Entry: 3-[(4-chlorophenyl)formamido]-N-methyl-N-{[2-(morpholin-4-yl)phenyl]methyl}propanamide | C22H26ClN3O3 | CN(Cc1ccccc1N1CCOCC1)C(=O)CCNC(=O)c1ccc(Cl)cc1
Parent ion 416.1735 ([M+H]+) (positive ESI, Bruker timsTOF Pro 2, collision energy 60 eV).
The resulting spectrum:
(91.0545, 26)[C7H7+]  (117.0581, 22)[C8H7N+]  (118.0655, 90)[C8H8N+]  (120.0813, 47)[C8H10N+]  (130.0655, 16)[C9H8N+]  (131.0736, 35)[C9H9N+]  (132.0807, 25)[C9H10N+]  (133.0887, 23)[C9H11N+]  (134.0958, 14)[C9H12N+]  (138.9951, 63)[C7H4ClO+]  (146.0968, 95)[C10H12N+]  (148.0765, 5)[C9H10NO+]  (148.1127, 100)[C10H14N+]  (158.0968, 6)[C11H12N+]  (176.1074, 95)[C11H14NO+]
